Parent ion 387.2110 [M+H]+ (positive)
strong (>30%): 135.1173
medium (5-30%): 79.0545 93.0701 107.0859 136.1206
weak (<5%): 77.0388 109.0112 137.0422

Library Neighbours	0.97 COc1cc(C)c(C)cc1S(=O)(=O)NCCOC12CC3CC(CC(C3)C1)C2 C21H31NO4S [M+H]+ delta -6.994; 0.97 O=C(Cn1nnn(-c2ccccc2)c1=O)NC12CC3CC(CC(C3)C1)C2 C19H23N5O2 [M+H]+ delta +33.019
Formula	C22H30N2O2S
Fragments	137.0422 C8H9S+, 135.1173 C10H15+, 109.0112 C6H5S+, 107.0859 C8H11+, 93.0701 C7H9+, 79.0545 C6H7+
Smiles	O=C(CCNC(=O)C12CC3CC(CC(C3)C1)C2)NCCSc1ccccc1
Instrument	Bruker timsTOF Pro 2
Collision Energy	60 eV
Ccs	202.1
